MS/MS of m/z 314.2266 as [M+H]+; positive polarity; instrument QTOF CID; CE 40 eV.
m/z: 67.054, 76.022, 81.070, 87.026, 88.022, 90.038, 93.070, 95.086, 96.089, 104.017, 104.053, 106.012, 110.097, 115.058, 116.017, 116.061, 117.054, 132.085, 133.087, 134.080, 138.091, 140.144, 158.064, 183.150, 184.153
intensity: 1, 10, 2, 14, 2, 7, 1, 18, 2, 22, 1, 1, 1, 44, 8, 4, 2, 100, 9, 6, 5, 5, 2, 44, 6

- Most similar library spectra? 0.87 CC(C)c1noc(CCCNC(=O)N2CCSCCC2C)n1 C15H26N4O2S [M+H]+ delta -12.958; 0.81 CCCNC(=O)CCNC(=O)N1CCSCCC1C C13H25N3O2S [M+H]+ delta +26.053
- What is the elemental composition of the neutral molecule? C16H31N3OS
- Fragment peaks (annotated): 183.150 C10H19N2O+, 132.085 C6H14NS+, 116.017 C4H6NOS+, 115.058 C6H11S+, 104.017 C3H6NOS+, 95.086 C7H11+, 87.026 C4H7S+, 76.022 C2H6NS+
- 2D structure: CC1CCSCCN1C(=O)NC1CCC(CN(C)C)CC1
